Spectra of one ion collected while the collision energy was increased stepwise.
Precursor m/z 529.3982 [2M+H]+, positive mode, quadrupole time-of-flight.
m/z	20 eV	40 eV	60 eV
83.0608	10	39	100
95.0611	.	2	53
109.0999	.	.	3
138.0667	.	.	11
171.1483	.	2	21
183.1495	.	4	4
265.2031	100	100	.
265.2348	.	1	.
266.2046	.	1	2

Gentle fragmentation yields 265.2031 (C14H25N4O+) as the main ion, while stronger fragmentation makes 83.0608 (C4H7N2+) the main ion.
formula: C14H24N4O
smiles: Cc1n[nH]cc1CNC(=O)NCC1CCC(C)CC1
